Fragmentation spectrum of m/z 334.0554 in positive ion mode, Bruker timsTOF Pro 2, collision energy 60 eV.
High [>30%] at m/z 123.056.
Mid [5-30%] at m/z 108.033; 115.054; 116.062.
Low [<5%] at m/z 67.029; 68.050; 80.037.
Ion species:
[M+H]+
Formula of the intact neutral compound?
C15H16BrN3O
Output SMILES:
CCc1cc(C(=O)NC2CC2c2cccc(Br)c2)[nH]n1
